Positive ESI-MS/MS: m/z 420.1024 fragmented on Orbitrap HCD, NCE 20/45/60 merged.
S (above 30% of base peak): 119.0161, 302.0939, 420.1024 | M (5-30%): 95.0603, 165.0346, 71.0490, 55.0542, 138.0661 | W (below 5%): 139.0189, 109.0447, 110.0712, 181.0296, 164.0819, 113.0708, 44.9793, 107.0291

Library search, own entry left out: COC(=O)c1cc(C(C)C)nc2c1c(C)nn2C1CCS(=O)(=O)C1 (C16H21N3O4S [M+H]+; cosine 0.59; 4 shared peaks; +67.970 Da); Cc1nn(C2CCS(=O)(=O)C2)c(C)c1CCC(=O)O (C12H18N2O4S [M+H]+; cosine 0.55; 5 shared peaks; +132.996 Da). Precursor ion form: [M+H]+. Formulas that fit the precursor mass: C19H18FN3O5S (0.0 ppm), C18H20ClF2NO6 (+1.0 ppm), C14H25Cl2FN3O4P (+1.8 ppm), C15H17F3N5O4P (-4.5 ppm), C18H21F3NO3PS (+4.6 ppm); 113 CHNOPSFCl formulas within 5 ppm. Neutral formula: C19H18FN3O5S. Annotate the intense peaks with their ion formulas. 302.0939 C15H13FN3O3+; 165.0346 C9H6FO2+; 138.0661 C6H8N3O+; 119.0161 C4H7O2S+; 110.0712 C5H8N3+; 109.0447 C7H6F+; 95.0603 C5H7N2+; 55.0542 C4H7+. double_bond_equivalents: 12. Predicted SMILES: Cc1nn(C2CCS(=O)(=O)C2)c(C)c1NC(=O)c1cc(=O)c2ccc(F)cc2o1.
